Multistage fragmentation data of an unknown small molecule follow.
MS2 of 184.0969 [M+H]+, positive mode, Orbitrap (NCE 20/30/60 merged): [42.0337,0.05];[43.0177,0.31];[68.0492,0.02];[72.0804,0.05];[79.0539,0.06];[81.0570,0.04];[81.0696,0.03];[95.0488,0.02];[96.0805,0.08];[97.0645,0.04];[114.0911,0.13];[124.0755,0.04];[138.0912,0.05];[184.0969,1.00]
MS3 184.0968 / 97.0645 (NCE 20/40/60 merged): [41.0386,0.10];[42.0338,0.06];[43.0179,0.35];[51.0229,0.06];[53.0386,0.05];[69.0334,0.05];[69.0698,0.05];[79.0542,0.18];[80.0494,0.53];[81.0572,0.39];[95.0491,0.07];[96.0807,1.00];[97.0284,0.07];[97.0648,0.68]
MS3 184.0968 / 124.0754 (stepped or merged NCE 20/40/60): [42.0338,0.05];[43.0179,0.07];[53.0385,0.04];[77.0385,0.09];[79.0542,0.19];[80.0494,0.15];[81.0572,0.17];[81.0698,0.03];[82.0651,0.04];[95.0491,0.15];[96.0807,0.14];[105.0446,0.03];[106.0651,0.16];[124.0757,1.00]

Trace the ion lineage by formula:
C9H14NO3+, minus C2H4O2 gives C7H10NO+
Question: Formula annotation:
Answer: C9H13NO3
Question: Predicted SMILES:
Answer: CCC(C(=O)O)c1c(C)noc1C
